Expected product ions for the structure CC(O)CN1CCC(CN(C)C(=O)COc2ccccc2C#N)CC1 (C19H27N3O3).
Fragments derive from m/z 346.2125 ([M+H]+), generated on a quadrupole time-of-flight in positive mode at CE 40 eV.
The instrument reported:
mz,intensity,formula
98.097,25,C6H12N+
110.097,9,C7H12N+
124.112,17,C8H14N+
132.045,6,C8H6NO+
137.120,5,C9H15N+
138.128,25,C9H16N+
140.108,4,C8H14NO+
154.123,5,C9H16NO+
156.139,100,C9H18NO+
183.150,17,C10H19N2O+
328.202,12,C19H26N3O2+
346.212,7,C19H28N3O3+
